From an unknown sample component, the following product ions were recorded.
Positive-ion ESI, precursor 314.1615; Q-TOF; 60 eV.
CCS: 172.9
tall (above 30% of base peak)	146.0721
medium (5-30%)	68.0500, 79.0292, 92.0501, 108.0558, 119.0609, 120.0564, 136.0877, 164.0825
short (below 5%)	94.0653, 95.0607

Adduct [M+H]+ -> M = 314.1615 - 1.0073 = 313.1542 Da
formula_candidates=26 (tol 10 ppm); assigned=C16H19N5O2; error=+1.1 ppm; rdbe=10
Interpreting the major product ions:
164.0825 C8H10N3O+, loss of C8H10N2O
146.0721 C8H8N3+, loss of C8H12N2O2
136.0877 C7H10N3+, loss of C9H10N2O2
120.0564 C6H6N3+, loss of C10H14N2O2
119.0609 C7H7N2+, loss of C9H13N3O2
108.0558 C5H6N3+, loss of C11H14N2O2
79.0292 C4H3N2+, loss of C12H17N3O2
These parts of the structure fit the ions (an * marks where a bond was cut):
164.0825 *C1CC(O)CN1c1ccncn1
146.0721 *C1CC(*)N(c2ccncn2)C1
119.0609 *NCc1cc(C)ccn1
108.0558 *CN(*)c1ccncn1
These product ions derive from Cc1ccnc(CNC(=O)C2CC(O)CN2c2ccncn2)c1, molecular formula C16H19N5O2.
